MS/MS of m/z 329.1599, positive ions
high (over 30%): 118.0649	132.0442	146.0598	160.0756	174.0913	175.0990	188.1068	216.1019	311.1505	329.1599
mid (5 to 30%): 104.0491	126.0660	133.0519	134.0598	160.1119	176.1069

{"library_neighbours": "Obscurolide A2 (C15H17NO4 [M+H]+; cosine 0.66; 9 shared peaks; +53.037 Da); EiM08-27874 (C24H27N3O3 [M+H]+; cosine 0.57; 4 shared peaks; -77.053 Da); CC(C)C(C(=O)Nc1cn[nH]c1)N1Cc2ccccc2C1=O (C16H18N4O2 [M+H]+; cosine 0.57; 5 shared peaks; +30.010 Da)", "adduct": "[M+H]+", "candidate_formulas": "C12H20F4N4O2 (+1.2 ppm), C16H24O7 (+1.3 ppm), C17H23ClF2N2 (+2.6 ppm), C17H20N4O3 (-2.8 ppm), C15H19F3N4O (+4.7 ppm); 23 CHNOPSFCl formulas within 5 ppm", "formula": "C17H20N4O3", "fragments": "311.1505 C17H19N4O2+; 216.1019 C13H14NO2+; 188.1068 C12H14NO+; 174.0913 C11H12NO+; 118.0649 C8H8N+", "groups": "amide; benzene ring; indole", "smiles": "Cc1noc(CNC(=O)COc2cccc3c2ccn3C(C)C)n1", "name": "2-[(1-isopropyl-1H-indol-4-yl)oxy]-N-[(3-methyl-1,2,4-oxadiazol-5-yl)methyl]acetamide", "instrument": "Orbitrap ID-X", "collision_energy": "merged NCE 20/30/60"}
